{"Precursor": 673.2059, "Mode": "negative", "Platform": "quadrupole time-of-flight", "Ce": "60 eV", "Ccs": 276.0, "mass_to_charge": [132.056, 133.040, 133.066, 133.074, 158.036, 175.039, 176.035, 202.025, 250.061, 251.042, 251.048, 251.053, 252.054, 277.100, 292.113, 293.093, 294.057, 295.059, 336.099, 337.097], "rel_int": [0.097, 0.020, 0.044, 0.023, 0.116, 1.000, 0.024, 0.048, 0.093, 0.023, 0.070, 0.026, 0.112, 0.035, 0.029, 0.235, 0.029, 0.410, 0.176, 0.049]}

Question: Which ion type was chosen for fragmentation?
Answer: [2M-H]-
Question: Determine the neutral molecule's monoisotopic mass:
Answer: 337.1063
Question: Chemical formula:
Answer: C18H15N3O4
Question: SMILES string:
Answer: c1c(NC(=O)c2ccc(OCC=C)cc2)cccc1-c1noc(=O)[nH]1
